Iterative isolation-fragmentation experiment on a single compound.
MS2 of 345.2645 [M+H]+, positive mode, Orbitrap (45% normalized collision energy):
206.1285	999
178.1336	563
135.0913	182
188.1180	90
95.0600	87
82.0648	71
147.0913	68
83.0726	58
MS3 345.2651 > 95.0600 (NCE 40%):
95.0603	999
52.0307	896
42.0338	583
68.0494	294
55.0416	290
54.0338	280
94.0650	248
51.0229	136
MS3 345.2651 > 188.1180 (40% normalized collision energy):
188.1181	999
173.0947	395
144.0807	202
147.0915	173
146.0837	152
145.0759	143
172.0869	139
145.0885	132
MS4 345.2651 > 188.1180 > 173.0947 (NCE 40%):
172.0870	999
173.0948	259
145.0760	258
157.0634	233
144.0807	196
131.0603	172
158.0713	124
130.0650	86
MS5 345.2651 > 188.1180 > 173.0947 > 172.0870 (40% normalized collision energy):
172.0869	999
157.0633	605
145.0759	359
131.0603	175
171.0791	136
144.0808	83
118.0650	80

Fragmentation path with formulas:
C20H33N4O+ -(C15H26N2O)-> C5H7N2+
C20H33N4O+ -(C9H19NO)-> C11H14N3+ -(CH3)-> C10H11N3+ -(H)-> C10H10N3+
FORMULA: C20H32N4O
SMILES: CN1CCC(C(=O)NCC2CCC3(CC2)CC3)C(c2ccnn2C)C1
